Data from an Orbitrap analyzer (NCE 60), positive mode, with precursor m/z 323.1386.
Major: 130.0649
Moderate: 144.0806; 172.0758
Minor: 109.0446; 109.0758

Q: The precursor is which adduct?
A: [M+H]+
Q: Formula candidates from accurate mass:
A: C9H16F2N8O3 (-0.1 ppm), C19H18N2O3 (-1.3 ppm), C14H27ClN2S2 (+2.8 ppm), C12H15FN8O2 (+3.5 ppm); 25 CHNOPSFCl formulas within 5 ppm
Q: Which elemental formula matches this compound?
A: C19H18N2O3
Q: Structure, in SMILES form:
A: COC(=O)c1cccc(NC(=O)CCc2cccc3[nH]ccc23)c1
Q: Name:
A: METHYL 3-[3-(1H-INDOL-4-YL)PROPANAMIDO]BENZOATE
